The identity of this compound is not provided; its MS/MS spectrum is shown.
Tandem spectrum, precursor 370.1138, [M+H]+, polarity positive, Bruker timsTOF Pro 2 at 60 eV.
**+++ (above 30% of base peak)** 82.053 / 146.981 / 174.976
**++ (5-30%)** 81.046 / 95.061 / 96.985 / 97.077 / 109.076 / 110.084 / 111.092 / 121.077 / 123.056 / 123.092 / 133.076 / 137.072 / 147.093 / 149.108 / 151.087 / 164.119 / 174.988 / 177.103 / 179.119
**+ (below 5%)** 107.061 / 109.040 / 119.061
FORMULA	C17H18ClF2N3O2
SMILES	CCn1ccnc1C1OCCCC1NC(=O)c1cc(F)c(F)cc1Cl
